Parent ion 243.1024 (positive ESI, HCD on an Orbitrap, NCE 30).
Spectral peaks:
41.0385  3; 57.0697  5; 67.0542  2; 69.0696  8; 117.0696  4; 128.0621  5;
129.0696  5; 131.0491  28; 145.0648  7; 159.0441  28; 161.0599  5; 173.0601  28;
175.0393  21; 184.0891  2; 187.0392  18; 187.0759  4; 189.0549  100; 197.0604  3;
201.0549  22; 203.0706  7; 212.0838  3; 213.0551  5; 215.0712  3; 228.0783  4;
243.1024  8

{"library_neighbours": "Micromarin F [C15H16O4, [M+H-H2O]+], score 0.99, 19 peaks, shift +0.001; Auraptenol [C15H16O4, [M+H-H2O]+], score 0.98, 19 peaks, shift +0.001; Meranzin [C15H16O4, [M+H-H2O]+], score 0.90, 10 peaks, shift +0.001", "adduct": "[M+H-2H2O]+", "neutral_mass": "278.1154", "formula": "C15H18O5", "precursor_ion": "C15H15O3+", "diagnostic_ions": "57.0697 = butyl cation", "groups": "alcohol; methoxy; benzene ring", "smiles": "COc1ccc2ccc(=O)oc2c1CC(O)C(C)(C)O", "name": "Meranzin", "reported_from": "Murraya paniculata, Phebalium tuberculosum, Murraya gleniei and others"}
